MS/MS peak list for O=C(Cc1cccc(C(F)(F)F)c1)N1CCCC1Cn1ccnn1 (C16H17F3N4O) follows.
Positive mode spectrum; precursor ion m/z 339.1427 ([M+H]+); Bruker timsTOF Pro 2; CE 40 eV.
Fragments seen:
Major [over 30%]: 84.081 [C5H10N+] 270.111 [C14H15F3NO+]. Moderate [5 to 30%]: 159.042 [C8H6F3+]. Minor [up to 5%]: 200.069 [C10H9F3N+].
CCS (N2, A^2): 166.7
